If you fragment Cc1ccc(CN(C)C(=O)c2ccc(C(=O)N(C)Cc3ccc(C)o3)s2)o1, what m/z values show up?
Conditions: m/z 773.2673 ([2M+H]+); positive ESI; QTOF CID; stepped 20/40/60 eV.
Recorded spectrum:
strong (>30%): 95.0496 [C6H7O+] 262.0536 [C13H12NO3S+] 293.0957 [C14H17N2O3S+]
medium (5-30%): 168.0121 [C7H6NO2S+] 199.0538 [C8H11N2O2S+] 211.0541
weak (<5%): 110.9902 [C5H3OS+] 234.0590 [C12H12NO2S+]
CCS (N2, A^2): 278.0
